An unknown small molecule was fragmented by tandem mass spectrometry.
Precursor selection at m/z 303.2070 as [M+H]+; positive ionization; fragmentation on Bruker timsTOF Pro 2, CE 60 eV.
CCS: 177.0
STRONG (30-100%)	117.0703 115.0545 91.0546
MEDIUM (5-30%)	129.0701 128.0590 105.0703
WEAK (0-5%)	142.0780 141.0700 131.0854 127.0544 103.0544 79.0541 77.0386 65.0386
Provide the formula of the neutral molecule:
C18H26N2O2
Structural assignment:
CC1CN(C(=O)NCC2CCCO2)CCC1c1ccccc1
